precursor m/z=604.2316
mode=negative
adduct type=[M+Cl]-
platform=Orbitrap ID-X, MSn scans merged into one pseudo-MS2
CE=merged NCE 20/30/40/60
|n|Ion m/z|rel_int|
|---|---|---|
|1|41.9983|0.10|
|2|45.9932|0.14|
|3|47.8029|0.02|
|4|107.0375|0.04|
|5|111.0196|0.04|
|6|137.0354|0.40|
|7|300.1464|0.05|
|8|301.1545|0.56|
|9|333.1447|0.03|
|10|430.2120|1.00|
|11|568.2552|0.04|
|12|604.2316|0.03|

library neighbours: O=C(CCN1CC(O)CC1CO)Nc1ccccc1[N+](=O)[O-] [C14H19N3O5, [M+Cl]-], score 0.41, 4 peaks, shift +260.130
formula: C32H35N5O5
fragments: 137.0354 C6H5N2O2-; 45.9932 NO2-; 41.9983 CNO-
smiles: COc1ccc(C2(CNC(=O)C(Cc3c[nH]c4ccccc34)NC(=O)Nc3ccc([N+](=O)[O-])cc3)CCCCC2)cc1
name: ML-18
